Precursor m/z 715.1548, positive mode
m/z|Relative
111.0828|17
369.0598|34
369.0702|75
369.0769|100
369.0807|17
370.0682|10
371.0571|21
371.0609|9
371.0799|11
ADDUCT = [2M+Na]+
FORMULA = C16H15ClN4O3
SMILES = COC1CC(c2ncn[nH]2)N(C(=O)c2cc3cc(Cl)ccc3o2)C1
INSTRUMENT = Bruker timsTOF Pro 2
COLLISION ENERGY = 60 eV
CCS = 263.2
